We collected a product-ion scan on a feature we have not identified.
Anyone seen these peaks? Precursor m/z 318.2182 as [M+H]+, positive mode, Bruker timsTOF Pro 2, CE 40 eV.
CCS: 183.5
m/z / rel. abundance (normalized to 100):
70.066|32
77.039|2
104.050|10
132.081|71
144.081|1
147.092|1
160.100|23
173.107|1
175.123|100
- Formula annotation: C18H27N3O2
- Structure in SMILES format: O=C(CCN1CCN(c2ccccc2)CC1)NCC1CCOC1
